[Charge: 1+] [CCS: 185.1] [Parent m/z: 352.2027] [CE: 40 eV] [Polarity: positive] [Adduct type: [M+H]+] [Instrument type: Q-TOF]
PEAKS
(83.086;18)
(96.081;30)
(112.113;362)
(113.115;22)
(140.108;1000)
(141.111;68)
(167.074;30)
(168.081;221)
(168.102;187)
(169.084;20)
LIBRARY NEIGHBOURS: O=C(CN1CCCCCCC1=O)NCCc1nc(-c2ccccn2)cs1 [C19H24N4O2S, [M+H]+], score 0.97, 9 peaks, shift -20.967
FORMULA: C21H25N3O2
FRAGMENTS: 168.102 C9H14NO2+, 168.081 C12H10N+, 140.108 C8H14NO+, 112.113 C7H14N+
GROUPS: amide, lactam, benzene ring, pyridine
SMILES: O=C(CN1CCCCCCC1=O)NC(c1ccccc1)c1ccccn1
